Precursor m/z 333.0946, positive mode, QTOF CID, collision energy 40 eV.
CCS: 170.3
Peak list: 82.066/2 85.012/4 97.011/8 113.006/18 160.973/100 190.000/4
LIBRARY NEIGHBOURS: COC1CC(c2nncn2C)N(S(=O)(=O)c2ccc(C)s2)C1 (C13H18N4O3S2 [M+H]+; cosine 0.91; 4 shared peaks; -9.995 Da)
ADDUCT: [M+H]+
FORMULA: C13H20N2O4S2
GROUPS: carboxylic acid; tertiary amine; sulfonamide; piperidine; thiophene
SMILES: Cc1ccsc1S(=O)(=O)N1CCC(N(C)CC(=O)O)CC1
NAME: 2-[methyl({1-[(3-methylthiophen-2-yl)sulfonyl]piperidin-4-yl})amino]acetic acid
